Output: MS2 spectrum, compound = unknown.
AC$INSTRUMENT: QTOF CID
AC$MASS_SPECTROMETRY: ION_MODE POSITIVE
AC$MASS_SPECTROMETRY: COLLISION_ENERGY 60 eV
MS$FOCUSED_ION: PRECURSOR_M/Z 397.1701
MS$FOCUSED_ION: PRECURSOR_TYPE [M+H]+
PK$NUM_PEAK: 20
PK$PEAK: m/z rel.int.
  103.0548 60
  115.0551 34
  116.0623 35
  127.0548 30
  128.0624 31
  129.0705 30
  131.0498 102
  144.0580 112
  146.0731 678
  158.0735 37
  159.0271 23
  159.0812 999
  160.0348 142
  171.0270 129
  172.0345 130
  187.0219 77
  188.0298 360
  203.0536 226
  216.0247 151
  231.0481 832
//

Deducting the [M+H]+ adduct from the precursor gives 397.1701 - 1.0073 = 396.1628 Da.
120 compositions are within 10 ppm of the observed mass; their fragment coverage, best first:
C14H24N10S2 +0.4 ppm, 100%
C21H24N4O2S +2.1 ppm, 100%
C19H29N2O3PS -2.1 ppm, 100%
C20H29ClN2O2S -2.5 ppm, 100%
C13H20N10O5 +2.5 ppm, 100%
Coverage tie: C21H24N4O2S and C14H24N10S2. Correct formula C21H24N4O2S, mass error +2.1 ppm, RDBE 12.
So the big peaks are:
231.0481 C13H11O2S+, loss of C8H14N4
203.0536 C12H11OS+, loss of C9H14N4O
187.0219 C11H7OS+, loss of C10H18N4O
172.0345 C11H8S+, loss of C10H17N4O2
171.0270 C11H7S+, loss of C10H18N4O2
160.0348 C10H8S+, loss of C11H17N4O2
Annotation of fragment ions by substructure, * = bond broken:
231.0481 *C(=O)c1cc(-c2ccc(OC)cc2)c(C)s1
203.0536 *c1cc(-c2ccc(OC)cc2)c(C)s1
172.0345 *c1ccc(-c2cc(*)sc2C)cc1
171.0270 *c1ccc(-c2cc(*)sc2C)cc1
The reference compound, COc1ccc(-c2cc(C(=O)N3CCN(c4nccn4C)CC3)sc2C)cc1, has the formula C21H24N4O2S.
